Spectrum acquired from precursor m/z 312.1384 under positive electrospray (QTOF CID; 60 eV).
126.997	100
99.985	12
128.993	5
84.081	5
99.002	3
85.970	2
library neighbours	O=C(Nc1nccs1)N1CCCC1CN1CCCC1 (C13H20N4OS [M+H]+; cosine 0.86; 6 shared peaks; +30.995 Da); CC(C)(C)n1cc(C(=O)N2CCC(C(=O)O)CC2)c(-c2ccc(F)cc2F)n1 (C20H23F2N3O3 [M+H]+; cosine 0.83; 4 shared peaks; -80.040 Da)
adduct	[M+H]+
formula	C14H21N3O3S
precursor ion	C14H22N3O3S+
fragments	126.997 C4H3N2OS+; 99.002 C3H3N2S+; 84.081 C5H10N+
diagnostic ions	84.081 = tetrahydropyridinium (piperidine type)
smiles	CC(C)COC1CCN(C(=O)C(=O)Nc2nccs2)CC1
